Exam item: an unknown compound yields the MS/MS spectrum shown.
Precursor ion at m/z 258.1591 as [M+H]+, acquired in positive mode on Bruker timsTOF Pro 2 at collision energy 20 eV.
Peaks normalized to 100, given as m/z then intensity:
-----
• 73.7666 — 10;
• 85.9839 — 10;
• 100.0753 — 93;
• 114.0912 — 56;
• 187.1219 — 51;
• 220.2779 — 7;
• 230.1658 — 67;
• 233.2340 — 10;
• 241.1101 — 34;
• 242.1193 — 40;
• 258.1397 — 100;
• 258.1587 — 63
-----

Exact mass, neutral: 257.1528. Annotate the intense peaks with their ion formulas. 230.1658 C14H20N3+; 114.0912 C6H12NO+; 100.0753 C5H10NO+. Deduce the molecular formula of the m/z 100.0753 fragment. C5H10NO+. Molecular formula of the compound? C15H19N3O. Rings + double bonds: 8. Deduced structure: CC1NC(=O)C(C)N(Cc2ccc(C#N)cc2)C1C.
